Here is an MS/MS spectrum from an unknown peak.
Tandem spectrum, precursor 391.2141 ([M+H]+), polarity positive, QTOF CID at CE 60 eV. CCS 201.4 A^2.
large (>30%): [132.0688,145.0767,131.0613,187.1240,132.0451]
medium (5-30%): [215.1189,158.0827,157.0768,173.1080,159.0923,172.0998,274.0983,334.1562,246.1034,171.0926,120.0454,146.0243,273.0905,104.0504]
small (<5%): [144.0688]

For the [M+H]+ case the neutral comes to 391.2141 - 1.0073 = 390.2068 Da.
Against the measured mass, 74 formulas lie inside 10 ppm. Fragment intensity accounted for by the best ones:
C21H31N2O3P -1.0 ppm, 90%
C23H26N4O2 +3.2 ppm, 95%
C18H27ClN8 +5.4 ppm, 90%
Preferred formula C23H26N4O2 -- +3.2 ppm, RDBE 13, strongest fragment support.
How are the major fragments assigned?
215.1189 C13H15N2O+, loss of C10H12N2O
187.1240 C12H15N2+, loss of C11H12N2O2
158.0827 C10H10N2+, loss of C13H17N2O2
145.0767 C9H9N2+, loss of C14H18N2O2
132.0688 C8H8N2+, loss of C15H19N2O2
132.0451 C8H6NO+, loss of C15H21N3O
131.0613 C8H7N2+, loss of C15H20N2O2
Candidate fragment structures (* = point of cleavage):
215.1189 *C(=O)Cn1c(CCCC)nc2ccccc21
187.1240 *Cn1c(CCCC)nc2ccccc21
132.0451 *CC(=O)Nc1ccccc1*
Solution: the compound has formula C23H26N4O2 and SMILES CCCCc1nc2ccccc2n1CC(=O)Nc1ccccc1C(=O)NC1CC1.
